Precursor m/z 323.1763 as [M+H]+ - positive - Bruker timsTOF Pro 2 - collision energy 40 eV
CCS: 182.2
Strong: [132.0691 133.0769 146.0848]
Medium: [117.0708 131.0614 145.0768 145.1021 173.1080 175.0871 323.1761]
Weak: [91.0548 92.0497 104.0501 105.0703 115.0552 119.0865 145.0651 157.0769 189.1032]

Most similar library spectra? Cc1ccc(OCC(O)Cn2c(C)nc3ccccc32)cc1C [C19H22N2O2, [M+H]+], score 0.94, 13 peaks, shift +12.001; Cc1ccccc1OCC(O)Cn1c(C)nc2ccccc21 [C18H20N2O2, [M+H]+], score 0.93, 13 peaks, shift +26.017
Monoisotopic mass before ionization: 322.1681
Top-ranked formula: C20H22N2O2
Main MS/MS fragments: 146.0848 C9H10N2+, 133.0769 C8H9N2+, 132.0691 C8H8N2+
Contained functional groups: alcohol, benzene ring, imidazole
Which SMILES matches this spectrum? c1ccc2c(c1)nc(C)n2CC(O)COc1ccc2c(c1)CCC2
Which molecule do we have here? 3-indan-5-yloxy-1-(2-methylbenzimidazolyl)propan-2-ol
